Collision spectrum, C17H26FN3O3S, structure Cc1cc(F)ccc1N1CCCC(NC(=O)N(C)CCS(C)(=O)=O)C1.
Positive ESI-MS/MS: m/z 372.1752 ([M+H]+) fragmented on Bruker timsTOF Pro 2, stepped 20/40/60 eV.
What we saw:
78.9856=5|107.0167=4
109.0454=7|135.0484=4
136.0562=21|138.0650=11
148.0565=4|149.0636=6
150.0714=4|164.0873=16
177.0953=7|190.1032=4
192.1191=100|235.1247=51
247.1116=5|372.1761=78
Ion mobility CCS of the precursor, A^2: 183.1
